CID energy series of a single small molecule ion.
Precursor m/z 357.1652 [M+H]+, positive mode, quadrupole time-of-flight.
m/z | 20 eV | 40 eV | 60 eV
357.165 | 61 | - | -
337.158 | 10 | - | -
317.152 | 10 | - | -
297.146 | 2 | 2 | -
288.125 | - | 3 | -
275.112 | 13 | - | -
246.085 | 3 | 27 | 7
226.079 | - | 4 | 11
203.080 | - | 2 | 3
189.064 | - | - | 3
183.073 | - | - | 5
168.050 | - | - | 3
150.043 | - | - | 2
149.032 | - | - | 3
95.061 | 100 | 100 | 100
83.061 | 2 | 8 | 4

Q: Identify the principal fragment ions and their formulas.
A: 337.158 C15H19F2N6O+; 275.112 C11H14F3N4O+; 246.085 C10H11F3N3O+; 226.079 C10H10F2N3O+; 95.061 C5H7N2+
Q: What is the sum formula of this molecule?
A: C15H19F3N6O
Q: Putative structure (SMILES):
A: Cn1cc(CNC(=O)NCC2CCc3nc(C(F)(F)F)cn3C2)cn1
